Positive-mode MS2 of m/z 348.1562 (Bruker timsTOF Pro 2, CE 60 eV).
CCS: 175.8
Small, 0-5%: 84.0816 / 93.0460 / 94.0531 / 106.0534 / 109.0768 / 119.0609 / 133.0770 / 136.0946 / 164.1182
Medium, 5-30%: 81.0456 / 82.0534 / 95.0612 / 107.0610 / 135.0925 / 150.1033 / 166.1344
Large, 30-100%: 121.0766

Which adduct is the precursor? [M+H]+
Computed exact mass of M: 347.1479
Ion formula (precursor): C15H24F2N3O2S+
Main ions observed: 166.1344 C9H16N3+, 121.0766 C7H9N2+, 119.0609 C7H7N2+, 82.0534 C4H6N2+
Note: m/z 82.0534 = C4H6N2+
What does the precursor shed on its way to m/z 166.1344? C6H8F2O2S
Composition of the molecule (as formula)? C15H23F2N3O2S
Anyone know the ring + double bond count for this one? 5
Substructures: sulfonamide; imidazole
Canonical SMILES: CN(CC1CCc2nccn2C1)S(=O)(=O)CC1C(C)(C)C1(F)F
